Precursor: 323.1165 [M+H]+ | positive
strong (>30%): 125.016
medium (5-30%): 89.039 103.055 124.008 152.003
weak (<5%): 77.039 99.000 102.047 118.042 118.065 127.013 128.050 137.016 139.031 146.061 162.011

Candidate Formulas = C7H21ClFN6O3P (+2.1 ppm), C16H19ClN2O3 (+2.5 ppm), C15H19N2O4P (+3.0 ppm), C14H21ClF2N2S (+3.2 ppm), C13H23Cl2F3O (+4.4 ppm); 61 CHNOPSFCl formulas within 10 ppm
Formula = C16H19ClN2O3
Precursor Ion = C16H20ClN2O3+
Fragments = 152.003 C8H5ClO+, 146.061 C9H8NO+, 125.016 C7H6Cl+, 124.008 C7H5Cl+, 89.039 C7H5+
Smiles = CC(C)C(C(=O)N1CC2(CNC(=O)O2)C1)c1cccc(Cl)c1
Name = 2-[2-(3-chlorophenyl)-3-methylbutanoyl]-5-oxa-2,7-diazaspiro[3.4]octan-6-one
Instrument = Bruker timsTOF Pro 2
Collision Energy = 60 eV
Ccs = 180.2
